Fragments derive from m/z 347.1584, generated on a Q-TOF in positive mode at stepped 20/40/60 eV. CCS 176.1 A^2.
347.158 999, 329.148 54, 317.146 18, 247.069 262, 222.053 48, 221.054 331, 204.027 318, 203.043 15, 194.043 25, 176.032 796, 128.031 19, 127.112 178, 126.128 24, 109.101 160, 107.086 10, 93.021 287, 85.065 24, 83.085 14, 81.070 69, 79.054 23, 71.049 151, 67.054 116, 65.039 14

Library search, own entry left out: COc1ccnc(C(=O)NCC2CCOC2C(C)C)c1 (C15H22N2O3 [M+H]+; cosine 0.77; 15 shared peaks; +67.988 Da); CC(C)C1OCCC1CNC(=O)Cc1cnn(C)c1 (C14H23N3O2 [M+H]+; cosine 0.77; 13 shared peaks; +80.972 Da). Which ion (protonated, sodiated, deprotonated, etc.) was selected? [M+H]+. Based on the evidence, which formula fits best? C16H21F3N2O3. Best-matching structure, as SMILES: CC(CCC1CCCO1)NC(=O)c1cccc(OCC(F)(F)F)n1. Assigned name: N-[4-(oxolan-2-yl)butan-2-yl]-6-(2,2,2-trifluoroethoxy)pyridine-2-carboxamide.
